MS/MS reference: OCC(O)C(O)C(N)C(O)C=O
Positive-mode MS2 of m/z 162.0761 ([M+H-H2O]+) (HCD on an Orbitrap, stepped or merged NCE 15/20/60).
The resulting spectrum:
**> 30 %** 162.0760 [C6H12NO4+]	84.0440 [C4H6NO+]	72.0440 [C3H6NO+]	60.0441 [C2H6NO+]	44.0492 [C2H6N+]
**5–30 %** 144.0653 [C6H10NO3+]	127.0386 [C6H7O3+]	126.0546 [C6H8NO2+]	114.0546 [C5H8NO2+]	98.0597 [C5H8NO+]	96.0440 [C5H6NO+]	85.0280 [C4H5O2+]	69.0331 [C4H5O+]	56.0491 [C3H6N+]	42.0336 [C2H4N+]	41.0384 [C3H5+]
